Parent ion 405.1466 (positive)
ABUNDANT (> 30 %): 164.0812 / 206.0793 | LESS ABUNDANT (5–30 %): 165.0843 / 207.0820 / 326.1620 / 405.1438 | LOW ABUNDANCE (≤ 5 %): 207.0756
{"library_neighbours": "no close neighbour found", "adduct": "[M+Na]+", "formula": "C18H26N2O5S", "fragments": "326.1620 C17H23N2NaO3+; 206.0793 C9H13NNaO3+; 164.0812 C8H13NaO2+", "groups": "ester, amide, methoxy, aniline nitrogen, sulfonamide, benzene ring", "smiles": "COC(=O)C1(NC(=O)CN(c2ccccc2C)S(C)(=O)=O)CCCCC1", "name": "methyl 1-{2-[N-(2-methylphenyl)methanesulfonamido]acetamido}cyclohexane-1-carboxylate", "instrument": "Bruker timsTOF Pro 2", "collision_energy": "40 eV", "ccs": "191.8"}
